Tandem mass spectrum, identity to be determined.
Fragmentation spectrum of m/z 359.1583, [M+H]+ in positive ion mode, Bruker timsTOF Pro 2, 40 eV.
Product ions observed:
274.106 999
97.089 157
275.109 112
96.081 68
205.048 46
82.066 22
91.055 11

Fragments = 274.106 C13H15F3NO2+, 97.089 C6H11N+, 96.081 C6H10N+
Formula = C17H21F3N2O3
Smiles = O=C(NC1CC1)C1CCCN1CCOc1ccc(OC(F)(F)F)cc1
